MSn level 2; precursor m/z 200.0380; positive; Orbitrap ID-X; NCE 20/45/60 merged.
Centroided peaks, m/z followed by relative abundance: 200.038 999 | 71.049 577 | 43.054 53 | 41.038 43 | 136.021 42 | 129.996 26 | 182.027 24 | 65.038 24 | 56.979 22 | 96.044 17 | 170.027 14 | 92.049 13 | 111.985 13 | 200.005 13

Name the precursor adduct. [M+H]+. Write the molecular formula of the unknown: C8H9NO3S. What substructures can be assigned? carboxylic acid; thiazole. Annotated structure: O=C(O)c1csc(C2CCCO2)n1.
